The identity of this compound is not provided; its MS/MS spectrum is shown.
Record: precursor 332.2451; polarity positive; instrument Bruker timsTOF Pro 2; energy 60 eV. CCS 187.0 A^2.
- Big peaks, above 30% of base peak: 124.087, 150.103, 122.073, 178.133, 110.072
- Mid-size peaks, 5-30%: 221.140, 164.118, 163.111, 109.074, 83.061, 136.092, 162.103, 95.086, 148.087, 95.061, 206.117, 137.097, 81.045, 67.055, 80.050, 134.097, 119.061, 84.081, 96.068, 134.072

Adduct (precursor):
[M+H]+
What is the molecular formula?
C18H29N5O
Suggested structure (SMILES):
Cc1cc(N2CCCC(NC(=O)NCC3=CCCCC3)C2)n(C)n1
